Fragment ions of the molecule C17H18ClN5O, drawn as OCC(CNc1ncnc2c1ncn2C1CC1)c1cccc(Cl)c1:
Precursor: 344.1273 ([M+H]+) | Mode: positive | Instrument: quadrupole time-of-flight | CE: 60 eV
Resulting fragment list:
77.0384	4
89.0385	24
98.9999	9
103.0545	9
115.0544	34
116.0619	31
119.0357	10
121.0512	4
125.0156	100
132.0563	6
135.0539	3
136.0621	23
148.0624	23
159.0667	7
160.0635	14
174.0783	8
176.0930	8
188.0934	12
200.0935	19
